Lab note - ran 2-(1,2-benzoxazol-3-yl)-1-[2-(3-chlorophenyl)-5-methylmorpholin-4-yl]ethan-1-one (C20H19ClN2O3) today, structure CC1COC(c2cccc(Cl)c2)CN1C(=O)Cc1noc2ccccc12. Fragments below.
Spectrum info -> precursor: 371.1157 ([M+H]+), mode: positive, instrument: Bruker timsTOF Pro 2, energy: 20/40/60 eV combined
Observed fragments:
{"peaks": {"77.0390": [8, "C6H5+"],"104.0501": [8, "C7H6N+"],"117.0594": [3, "C8H7N+"],"118.0655": [9, "C8H8N+"],"119.0734": [14, "C8H9N+"],"125.0158": [5, "C7H6Cl+"],"130.0678": 5,"132.0449": [35, "C8H6NO+"],"142.0781": [5, "C11H10+"],"154.0425": [33, "C8H9ClN+"],"159.0561": [9, "C9H7N2O+"],"160.0410": [10, "C9H6NO2+"],"194.0739": [22, "C11H13ClN+"],"212.0845": [32, "C11H15ClNO+"],"217.0980": [24, "C12H13N2O2+"],"218.0899": 5,"238.0637": [3, "C12H13ClNO2+"],"353.1064": [22, "C20H18ClN2O2+"],"371.1170": [100, "C20H20ClN2O3+"]}}
CCS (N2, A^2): 177.8
